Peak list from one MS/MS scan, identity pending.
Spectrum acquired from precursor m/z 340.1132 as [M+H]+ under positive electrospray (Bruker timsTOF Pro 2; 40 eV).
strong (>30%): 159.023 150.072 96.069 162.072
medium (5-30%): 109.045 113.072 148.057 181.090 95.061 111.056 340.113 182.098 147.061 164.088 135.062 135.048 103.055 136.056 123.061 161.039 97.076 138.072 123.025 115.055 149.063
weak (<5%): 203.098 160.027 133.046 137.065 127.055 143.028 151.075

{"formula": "C15H18FN3O3S", "smiles": "Cc1c(S(=O)(=O)N2CCOC(c3ccc(F)cc3)C2)cnn1C"}
